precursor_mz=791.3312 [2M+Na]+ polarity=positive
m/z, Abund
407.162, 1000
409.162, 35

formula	C18H28N2O5S
instrument	Bruker timsTOF Pro 2
collision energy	60 eV
ccs	280.3
